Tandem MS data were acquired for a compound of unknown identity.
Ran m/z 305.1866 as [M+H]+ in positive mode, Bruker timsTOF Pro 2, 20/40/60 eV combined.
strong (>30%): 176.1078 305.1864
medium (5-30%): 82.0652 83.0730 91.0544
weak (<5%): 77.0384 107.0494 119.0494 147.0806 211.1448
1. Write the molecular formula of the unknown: C17H24N2O3
2. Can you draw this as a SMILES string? O=C(CN1CCC(Oc2ccccc2)C1)NCC1CCCO1
